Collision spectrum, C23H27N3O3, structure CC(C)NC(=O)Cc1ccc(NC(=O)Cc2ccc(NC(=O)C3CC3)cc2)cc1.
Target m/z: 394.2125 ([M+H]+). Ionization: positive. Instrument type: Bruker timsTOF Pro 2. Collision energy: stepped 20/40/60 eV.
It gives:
77.039;2 106.066;100 174.092;4 193.134;7 239.119;10 261.161;12 266.131;5 267.115;15 284.140;3 307.146;12 326.188;91 334.155;2 376.203;7 394.214;46
CCS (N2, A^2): 194.9
